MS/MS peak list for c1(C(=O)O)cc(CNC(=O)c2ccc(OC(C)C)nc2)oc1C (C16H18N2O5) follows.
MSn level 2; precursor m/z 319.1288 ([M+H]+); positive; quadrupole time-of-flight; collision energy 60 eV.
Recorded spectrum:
30-100%: [121.029 [C7H5O2+],139.040 [C7H7O3+]]
5-30%: [65.039 [C5H5+],78.034 [C5H4N+],79.018 [C5H3O+],93.034 [C6H5O+],94.030 [C5H4NO+],120.045 [C7H6NO+],122.024 [C6H4NO2+],139.051 [C6H7N2O2+]]
0-5%: [92.050 [C6H6N+],133.040 [C7H5N2O+]]
Ion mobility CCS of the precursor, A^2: 188.4
